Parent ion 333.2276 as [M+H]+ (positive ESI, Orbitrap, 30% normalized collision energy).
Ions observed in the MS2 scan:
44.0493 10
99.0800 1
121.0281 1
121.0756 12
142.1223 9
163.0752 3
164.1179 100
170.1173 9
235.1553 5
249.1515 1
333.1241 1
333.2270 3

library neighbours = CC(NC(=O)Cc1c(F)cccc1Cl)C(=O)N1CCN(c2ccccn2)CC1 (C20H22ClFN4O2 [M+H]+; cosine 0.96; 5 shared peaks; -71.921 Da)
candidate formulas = C13H29ClN8 (-0.1 ppm), C18H36OS2 (-1.3 ppm), C18H28N4O2 (-2.7 ppm), C11H28N10S (-4.8 ppm); 8 CHNOPSFCl formulas within 5 ppm
formula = C18H28N4O2
fragments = 170.1173 C9H16NO2+, 164.1179 C9H14N3+, 142.1223 C8H16NO+, 121.0756 C7H9N2+, 44.0493 C2H6N+
groups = amide; pyridine; piperazine
smiles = CC(NC(=O)CC(C)(C)C)C(=O)N1CCN(c2ccccn2)CC1
name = 3,3-DIMETHYL-N-{1-OXO-1-[4-(PYRIDIN-2-YL)PIPERAZIN-1-YL]PROPAN-2-YL}BUTANAMIDE
